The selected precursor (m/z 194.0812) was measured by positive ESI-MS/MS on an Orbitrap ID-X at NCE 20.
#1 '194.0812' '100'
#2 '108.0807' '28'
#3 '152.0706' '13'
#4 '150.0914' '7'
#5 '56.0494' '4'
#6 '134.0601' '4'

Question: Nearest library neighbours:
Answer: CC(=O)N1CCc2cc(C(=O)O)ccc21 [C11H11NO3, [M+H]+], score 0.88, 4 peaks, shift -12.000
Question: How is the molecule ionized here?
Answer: [M+H]+
Question: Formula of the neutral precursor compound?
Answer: C10H11NO3
Question: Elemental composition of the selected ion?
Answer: C10H12NO3+
Question: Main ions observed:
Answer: 152.0706 C8H10NO2+, 150.0914 C9H12NO+, 134.0601 C8H8NO+, 108.0807 C7H10N+, 56.0494 C3H6N+
Question: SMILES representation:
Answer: O=C(C)N(C)c1ccc(C(=O)O)cc1
